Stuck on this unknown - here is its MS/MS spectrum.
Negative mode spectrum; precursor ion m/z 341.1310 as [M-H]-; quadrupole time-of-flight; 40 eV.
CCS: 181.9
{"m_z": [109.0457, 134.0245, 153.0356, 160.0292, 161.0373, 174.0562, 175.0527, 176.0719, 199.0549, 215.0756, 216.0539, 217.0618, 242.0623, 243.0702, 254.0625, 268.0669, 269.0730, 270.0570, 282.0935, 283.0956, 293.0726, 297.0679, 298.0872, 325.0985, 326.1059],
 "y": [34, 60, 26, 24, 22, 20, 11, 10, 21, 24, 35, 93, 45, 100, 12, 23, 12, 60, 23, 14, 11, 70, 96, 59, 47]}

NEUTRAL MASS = 342.1380
PRECURSOR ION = C19H18FN2O3-
FRAGMENTS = 298.0872 C17H13FNO3-, 297.0679 C16H10FN2O3-, 270.0570 C15H9FNO3-, 243.0702 C14H10FNO2-, 217.0618 C11H9N2O3-
FORMULA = C19H19FN2O3
RDBE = 11
GROUPS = amide; methoxy; benzene ring; aryl fluoride
SMILES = COc1ccc(NC(=O)c2cc(F)ccc2C)c(C(=O)NC2CC2)c1
